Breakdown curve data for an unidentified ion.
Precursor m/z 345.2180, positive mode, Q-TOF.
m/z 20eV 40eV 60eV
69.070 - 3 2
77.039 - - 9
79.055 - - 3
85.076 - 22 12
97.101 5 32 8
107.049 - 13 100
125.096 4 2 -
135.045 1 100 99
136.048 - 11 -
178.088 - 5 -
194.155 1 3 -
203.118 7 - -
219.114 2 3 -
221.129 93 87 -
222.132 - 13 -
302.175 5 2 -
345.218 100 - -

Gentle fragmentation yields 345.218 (C20H29N2O3+) as the main ion, while stronger fragmentation makes 107.049 (C7H7O+) the main ion.
In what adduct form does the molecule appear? [M+H]+
Give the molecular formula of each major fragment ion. 221.129 C12H17N2O2+; 135.045 C8H7O2+; 107.049 C7H7O+; 97.101 C7H13+; 85.076 C4H9N2+
Molecular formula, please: C20H28N2O3
Proposed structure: O=C(O)c1ccc(CN2CCN(C(=O)CC3CCCCC3)CC2)cc1
Exam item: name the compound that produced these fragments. 4-{[4-(2-cyclohexylacetyl)piperazin-1-yl]methyl}benzoic acid
